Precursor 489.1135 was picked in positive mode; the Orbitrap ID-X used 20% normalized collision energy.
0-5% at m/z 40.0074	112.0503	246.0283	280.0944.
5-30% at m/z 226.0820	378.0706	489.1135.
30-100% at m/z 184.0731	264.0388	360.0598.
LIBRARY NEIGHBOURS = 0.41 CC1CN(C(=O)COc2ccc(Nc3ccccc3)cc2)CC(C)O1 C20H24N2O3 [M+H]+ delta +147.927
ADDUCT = [M]+
FORMULA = C14H27N4O11P2+
PRECURSOR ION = C14H27N4O11P2+
FRAGMENTS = 378.0706 C10H22NO10P2+, 264.0388 C5H16NO7P2+, 246.0283 C5H14NO6P2+, 226.0820 C9H12N3O4+, 184.0731 C5H15NO4P+
DIAGNOSTIC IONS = 184.0731 = phosphocholine head group
GROUPS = alcohol, quaternary ammonium, phosphate, pyrimidine
NAME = CDP-choline
SMILES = n1c(N)ccn(C2OC(COP(=O)(O)OP(=O)(O)OCC[N+](C)(C)C)C(O)C2O)c1=O
REPORTED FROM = Homo sapiens, Caenorhabditis elegans
